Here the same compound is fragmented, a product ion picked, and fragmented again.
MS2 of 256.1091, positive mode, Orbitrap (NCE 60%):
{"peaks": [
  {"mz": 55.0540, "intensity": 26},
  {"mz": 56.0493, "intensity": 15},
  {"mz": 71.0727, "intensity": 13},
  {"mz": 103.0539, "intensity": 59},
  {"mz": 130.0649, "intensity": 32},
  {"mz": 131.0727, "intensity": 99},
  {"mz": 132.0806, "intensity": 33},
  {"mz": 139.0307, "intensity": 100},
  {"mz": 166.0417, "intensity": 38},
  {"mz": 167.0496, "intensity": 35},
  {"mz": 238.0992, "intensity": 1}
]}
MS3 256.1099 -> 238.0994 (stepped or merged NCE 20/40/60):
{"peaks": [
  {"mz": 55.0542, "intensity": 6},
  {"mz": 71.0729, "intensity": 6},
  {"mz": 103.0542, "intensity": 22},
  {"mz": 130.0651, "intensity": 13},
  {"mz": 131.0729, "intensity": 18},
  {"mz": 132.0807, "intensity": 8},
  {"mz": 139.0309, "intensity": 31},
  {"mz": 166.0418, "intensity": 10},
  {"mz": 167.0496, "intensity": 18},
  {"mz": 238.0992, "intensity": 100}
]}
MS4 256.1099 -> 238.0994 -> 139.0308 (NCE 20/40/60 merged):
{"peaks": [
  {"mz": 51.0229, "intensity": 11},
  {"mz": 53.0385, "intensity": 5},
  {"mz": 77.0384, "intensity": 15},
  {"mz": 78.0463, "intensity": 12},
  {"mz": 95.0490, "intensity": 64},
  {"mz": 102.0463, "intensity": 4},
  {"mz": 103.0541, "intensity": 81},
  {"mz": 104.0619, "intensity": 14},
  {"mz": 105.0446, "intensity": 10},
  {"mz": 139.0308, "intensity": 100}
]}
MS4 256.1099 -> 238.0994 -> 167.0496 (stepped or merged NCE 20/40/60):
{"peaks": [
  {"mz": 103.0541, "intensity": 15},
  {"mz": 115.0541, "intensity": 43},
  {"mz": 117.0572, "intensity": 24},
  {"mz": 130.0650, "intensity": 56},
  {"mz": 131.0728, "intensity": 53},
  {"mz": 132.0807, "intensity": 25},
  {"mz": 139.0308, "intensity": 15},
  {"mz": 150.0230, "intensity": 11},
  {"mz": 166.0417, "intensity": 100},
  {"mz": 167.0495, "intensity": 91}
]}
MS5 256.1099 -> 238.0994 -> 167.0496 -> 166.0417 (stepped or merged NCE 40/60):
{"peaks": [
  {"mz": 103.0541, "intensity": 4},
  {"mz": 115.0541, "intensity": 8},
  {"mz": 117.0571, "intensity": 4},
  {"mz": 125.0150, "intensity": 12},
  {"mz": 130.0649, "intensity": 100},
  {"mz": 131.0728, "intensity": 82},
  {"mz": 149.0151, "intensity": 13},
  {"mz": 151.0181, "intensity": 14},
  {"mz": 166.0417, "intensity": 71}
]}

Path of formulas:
C13H19ClNO2+ -(H2O)-> C13H17ClNO+ -(C5H9NO)-> C8H8Cl+
Question: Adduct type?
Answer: [M+H]+
Question: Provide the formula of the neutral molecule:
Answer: C13H18ClNO2
Question: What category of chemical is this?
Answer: Organoheterocyclic compounds / Oxazinanes
Question: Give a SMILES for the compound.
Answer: CC1NC(C)(C)COC1(O)c1cccc(Cl)c1
Question: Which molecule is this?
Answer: Radafaxine
